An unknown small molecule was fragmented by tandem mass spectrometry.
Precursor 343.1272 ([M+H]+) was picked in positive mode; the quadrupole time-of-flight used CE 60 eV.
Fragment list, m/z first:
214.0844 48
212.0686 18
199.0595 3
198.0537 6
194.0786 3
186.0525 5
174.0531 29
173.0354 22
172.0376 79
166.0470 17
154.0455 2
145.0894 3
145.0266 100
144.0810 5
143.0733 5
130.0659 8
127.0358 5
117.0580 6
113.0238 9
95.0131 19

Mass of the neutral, [M+H]+ basis: 343.1272 - 1.0073 = 342.1199 Da
Taking C16H17F3N2O3 from the 76 candidates at 10 ppm (+2.3 ppm error, RDBE 8).
Taking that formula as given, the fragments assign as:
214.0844 C11H11F3N+, loss of C5H7NO3
212.0686 C11H9F3N+, loss of C5H9NO3
198.0537 C10H7F3N+, loss of C6H11NO3
174.0531 C8H7F3N+, loss of C8H11NO3
172.0376 C8H5F3N+, loss of C8H13NO3
145.0266 C7H4F3+, loss of C9H14N2O3
143.0733 C10H9N+, loss of C6H9F3NO3
113.0238 C5H5O3+, loss of C11H13F3N2
95.0131 C5H3O2+, loss of C11H15F3N2O
Bond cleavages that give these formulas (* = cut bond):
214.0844 *C1CCN(c2ccc(C(F)(F)F)cc2)C1
212.0686 *C1CCN(c2ccc(C(F)(F)F)cc2)C1
198.0537 *CCN(C*)c1ccc(C(F)(F)F)cc1
145.0266 *c1ccc(C(F)(F)F)cc1
Identified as O=C(O)C1(C(=O)NC2CCN(c3ccc(C(F)(F)F)cc3)C2)CC1 (molecular formula C16H17F3N2O3).
